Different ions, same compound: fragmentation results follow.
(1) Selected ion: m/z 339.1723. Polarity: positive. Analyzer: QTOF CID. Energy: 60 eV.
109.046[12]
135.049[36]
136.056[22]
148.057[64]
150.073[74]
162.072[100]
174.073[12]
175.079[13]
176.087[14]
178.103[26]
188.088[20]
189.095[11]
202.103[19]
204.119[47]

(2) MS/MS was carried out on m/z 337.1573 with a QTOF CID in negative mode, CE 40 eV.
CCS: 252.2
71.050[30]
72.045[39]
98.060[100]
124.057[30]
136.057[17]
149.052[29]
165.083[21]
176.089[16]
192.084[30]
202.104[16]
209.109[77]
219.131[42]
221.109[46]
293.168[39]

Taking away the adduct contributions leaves 338.1650 from 339.1723 as [M+H]+, 338.1646 from 337.1573 as [M-H]-.
Which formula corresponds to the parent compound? C17H23FN2O4. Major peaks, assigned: from the [M+H]+ precursor, 204.119 C13H15FN+, 162.072 C10H9FN+, 150.073 C9H9FN+, 148.057 C9H7FN+, 135.049 C8H6FN+. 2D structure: CC(C(=O)O)C(=O)NC(C)c1cc(F)ccc1N1CCC(O)CC1.
